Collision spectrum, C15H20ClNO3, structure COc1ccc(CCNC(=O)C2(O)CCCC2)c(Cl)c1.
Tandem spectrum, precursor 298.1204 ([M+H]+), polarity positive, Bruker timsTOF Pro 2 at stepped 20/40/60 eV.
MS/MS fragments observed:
-----
    77.0393/47 <C6H5+>
    90.0470/49 <C7H6+>
    103.0549/129 <C8H7+>
    118.0420/64
    119.0496/58 <C8H7O+>
    133.0654/113 <C9H9O+>
    134.0732/192
    154.0187/76 <C8H7ClO+>
    169.0421/999 <C9H10ClO+>
    186.0686/111 <C9H13ClNO+>
    212.0481/130 <C10H11ClNO2+>
    280.1106/213 <C15H19ClNO2+>
-----
